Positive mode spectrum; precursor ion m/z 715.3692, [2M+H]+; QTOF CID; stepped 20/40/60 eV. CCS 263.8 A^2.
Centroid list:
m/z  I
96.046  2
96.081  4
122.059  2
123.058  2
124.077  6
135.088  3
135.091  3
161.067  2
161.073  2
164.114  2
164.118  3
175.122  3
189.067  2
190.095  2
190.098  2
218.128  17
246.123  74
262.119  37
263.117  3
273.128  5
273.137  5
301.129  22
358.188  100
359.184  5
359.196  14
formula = C18H23N5O3
rdbe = 10
smiles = Cc1cc(CNC(=O)C2CC(=O)N(C3CC3)C2c2cnn(C)c2C)on1
